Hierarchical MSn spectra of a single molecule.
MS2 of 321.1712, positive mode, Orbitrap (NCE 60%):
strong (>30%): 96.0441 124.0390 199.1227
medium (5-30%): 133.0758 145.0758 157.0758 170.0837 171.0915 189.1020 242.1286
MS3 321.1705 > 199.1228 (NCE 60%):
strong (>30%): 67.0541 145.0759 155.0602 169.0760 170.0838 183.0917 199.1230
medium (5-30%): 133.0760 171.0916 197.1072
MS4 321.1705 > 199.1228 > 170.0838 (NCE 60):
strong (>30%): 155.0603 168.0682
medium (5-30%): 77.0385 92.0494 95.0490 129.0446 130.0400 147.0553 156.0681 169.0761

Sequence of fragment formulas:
C19H21N4O+ -(C6H6N2O)-> C13H15N2+ -(C2H5)-> C11H10N2+
Precursor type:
[M+H]+
Determine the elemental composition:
C19H20N4O
Enter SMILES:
Cn1c(C2CCCCN2C(=O)c2ccccn2)nc2ccccc21
